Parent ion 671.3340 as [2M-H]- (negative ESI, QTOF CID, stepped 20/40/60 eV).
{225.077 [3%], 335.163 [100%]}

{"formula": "C18H20N6O", "fragments": "335.163 C18H19N6O-, 225.077 C12H9N4O-", "groups": "amide; benzene ring; pyrazole", "name": "N-[3-(3-cyclopropyl-1H-1,2,4-triazol-5-yl)phenyl]-1,3,5-trimethyl-1H-pyrazole-4-carboxamide", "smiles": "c1ccc(NC(=O)c2c(C)nn(C)c2C)cc1-c1nc(C2CC2)n[nH]1"}
